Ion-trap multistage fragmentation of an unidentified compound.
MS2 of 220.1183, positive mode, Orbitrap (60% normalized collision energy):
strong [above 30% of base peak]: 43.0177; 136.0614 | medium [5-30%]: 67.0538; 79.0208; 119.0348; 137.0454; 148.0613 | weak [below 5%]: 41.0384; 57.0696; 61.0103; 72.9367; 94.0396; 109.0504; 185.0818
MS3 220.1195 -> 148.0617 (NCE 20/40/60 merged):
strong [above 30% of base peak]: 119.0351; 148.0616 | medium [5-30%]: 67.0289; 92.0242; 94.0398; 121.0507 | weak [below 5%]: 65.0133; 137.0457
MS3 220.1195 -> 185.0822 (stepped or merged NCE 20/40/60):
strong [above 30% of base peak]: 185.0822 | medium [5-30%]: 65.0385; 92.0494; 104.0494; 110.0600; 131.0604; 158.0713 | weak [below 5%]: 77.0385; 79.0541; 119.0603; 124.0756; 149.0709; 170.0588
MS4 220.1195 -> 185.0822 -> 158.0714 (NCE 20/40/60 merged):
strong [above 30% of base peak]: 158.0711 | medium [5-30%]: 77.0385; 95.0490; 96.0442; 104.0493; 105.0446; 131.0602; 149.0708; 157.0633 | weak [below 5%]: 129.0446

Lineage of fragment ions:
C10H14N5O+ -(C4H8O)-> C6H6N5+
C10H14N5O+ -(H5NO)-> C10H9N4+ -(CHN)-> C9H8N3+
1. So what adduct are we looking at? [M+H]+
2. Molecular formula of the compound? C10H13N5O
3. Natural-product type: Alkaloids > Pseudoalkaloids > Purine alkaloids
4. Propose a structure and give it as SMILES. CC(=CCNc1ncnc2nc[nH]c12)CO
5. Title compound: trans-Zeatin
6. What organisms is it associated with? Zea mays, Solanum lycopersicum, Arabidopsis thaliana, Agrobacterium tumefaciens, among others
